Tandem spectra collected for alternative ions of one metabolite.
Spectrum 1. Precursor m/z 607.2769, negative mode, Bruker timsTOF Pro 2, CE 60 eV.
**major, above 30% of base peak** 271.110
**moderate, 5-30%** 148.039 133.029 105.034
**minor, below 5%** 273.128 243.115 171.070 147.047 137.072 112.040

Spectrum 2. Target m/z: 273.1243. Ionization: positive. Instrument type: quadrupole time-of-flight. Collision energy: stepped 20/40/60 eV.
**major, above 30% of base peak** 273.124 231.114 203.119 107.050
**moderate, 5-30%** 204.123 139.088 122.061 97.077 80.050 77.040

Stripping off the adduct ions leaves 304.1421 from 607.2769 as [2M-H]-, 304.1432 from 273.1243 as [M+H-CH3OH]+.
1. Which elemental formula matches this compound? C16H20N2O4
2. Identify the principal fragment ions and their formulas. from the [M+H-CH3OH]+ precursor, 231.114 C13H15N2O2+; 203.119 C12H15N2O+; 139.088 C7H11N2O+; 122.061 C7H8NO+; 107.050 C7H7O+
3. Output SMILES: C(OC)(C(=O)N1C2CCC1CC(=O)NC2)c1ccc(O)cc1
4. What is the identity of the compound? 9-[2-(4-hydroxyphenyl)-2-methoxyacetyl]-3,9-diazabicyclo[4.2.1]nonan-4-one
